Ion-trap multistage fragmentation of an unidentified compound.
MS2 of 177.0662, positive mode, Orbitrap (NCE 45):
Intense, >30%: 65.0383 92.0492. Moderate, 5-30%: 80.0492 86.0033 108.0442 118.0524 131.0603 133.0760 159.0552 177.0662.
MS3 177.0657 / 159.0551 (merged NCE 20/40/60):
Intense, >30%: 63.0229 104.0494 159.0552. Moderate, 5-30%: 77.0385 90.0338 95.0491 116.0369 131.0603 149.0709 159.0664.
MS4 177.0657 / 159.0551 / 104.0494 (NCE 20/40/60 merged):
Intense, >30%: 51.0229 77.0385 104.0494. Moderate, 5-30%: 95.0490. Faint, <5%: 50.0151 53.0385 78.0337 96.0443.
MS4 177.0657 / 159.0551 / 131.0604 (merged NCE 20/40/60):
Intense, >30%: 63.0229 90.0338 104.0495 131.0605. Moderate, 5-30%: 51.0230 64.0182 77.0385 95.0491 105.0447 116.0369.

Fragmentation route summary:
C9H9N2O2+, minus H2O gives C9H7N2O+, minus C2HNO gives C7H6N+
C9H9N2O2+, minus H2O gives C9H7N2O+, minus CO gives C8H7N2+
Adduct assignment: [M+H]+. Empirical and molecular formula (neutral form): C9H8N2O2. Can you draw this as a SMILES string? Cc1[nH]nc2ccc(C(=O)O)cc12.
